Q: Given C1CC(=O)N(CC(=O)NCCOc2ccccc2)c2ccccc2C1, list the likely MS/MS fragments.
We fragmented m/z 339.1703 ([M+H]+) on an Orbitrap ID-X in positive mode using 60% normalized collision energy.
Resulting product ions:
117.0570	2
118.0649	18
130.0650	2
131.0728	11
146.0963	100
174.0915	6
